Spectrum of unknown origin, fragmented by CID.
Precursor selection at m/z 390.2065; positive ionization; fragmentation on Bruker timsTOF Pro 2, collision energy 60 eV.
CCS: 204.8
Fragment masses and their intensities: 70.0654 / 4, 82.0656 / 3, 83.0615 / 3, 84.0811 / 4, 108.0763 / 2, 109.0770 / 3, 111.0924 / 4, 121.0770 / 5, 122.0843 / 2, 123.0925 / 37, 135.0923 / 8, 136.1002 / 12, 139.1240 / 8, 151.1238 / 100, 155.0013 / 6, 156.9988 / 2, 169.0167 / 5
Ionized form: [M+H]+
Mass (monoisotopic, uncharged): 389.1982
Which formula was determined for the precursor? C20H29ClN5O+
Top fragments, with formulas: 151.1238 C9H15N2+; 136.1002 C8H12N2+; 123.0925 C7H11N2+
So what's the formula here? C20H28ClN5O
Calculate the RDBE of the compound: 9
Structure, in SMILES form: CCc1nn(C)c(CC)c1CNc1ncc(C(=O)N2CCCCC2)cc1Cl
